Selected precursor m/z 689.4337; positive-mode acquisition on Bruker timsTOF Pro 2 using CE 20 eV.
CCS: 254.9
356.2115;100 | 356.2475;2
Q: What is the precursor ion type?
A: [2M+Na]+
Q: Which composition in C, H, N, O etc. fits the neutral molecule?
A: C19H28FN3O
